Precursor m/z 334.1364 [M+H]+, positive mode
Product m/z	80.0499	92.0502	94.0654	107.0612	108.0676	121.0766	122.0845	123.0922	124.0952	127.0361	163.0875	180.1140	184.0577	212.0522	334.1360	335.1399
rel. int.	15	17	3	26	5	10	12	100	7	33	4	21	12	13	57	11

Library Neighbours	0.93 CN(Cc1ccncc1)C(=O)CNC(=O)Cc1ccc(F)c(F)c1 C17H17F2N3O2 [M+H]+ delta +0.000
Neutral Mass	333.1289
Formula	C17H17F2N3O2
Smiles	CN(Cc1ccncc1)C(=O)CNC(=O)Cc1c(F)cccc1F
Instrument	Bruker timsTOF Pro 2
Collision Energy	20/40/60 eV combined
Ccs	170.2
